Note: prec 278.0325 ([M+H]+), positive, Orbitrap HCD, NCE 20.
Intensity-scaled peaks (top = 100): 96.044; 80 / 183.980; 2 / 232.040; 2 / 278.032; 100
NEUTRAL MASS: 277.0254
FORMULA: C12H8ClN3O3
CLASS: Benzene and substituted derivatives / Benzoic acids and derivatives
SMILES: O=C(Nc1ccncc1)c1cc([N+](=O)[O-])ccc1Cl
